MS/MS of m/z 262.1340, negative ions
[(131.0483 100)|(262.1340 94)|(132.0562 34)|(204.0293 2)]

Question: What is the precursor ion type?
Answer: [M-H]-
Question: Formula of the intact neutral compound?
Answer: C17H17N3
Question: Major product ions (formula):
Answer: 132.0562 C7H6N3-, 131.0483 C7H5N3-
Question: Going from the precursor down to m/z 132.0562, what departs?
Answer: C10H10
Question: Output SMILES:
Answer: c1ccc2c(c1)CCCC2Nc1nc2ccccc2[nH]1
Question: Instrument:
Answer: Orbitrap ID-X
Question: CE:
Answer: stepped or merged NCE 20/30/60
